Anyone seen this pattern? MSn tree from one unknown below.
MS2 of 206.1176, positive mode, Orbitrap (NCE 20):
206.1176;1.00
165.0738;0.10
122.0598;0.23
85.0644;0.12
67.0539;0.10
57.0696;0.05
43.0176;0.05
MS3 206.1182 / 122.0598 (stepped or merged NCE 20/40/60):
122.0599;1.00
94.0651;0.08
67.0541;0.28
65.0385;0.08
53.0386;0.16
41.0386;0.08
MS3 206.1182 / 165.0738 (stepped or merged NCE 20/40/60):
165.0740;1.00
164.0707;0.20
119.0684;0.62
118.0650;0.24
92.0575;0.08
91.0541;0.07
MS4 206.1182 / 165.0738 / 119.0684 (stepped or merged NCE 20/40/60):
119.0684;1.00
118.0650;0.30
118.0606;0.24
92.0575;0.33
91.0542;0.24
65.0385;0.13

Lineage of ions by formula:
C12H16NO2+, minus C5H8O gives C7H8NO+
What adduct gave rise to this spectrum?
[M+H-H2O]+
What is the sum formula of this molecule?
C12H17NO3
Structural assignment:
c1c(C(=O)O)c(C)n(C2CCCOC2)c1C
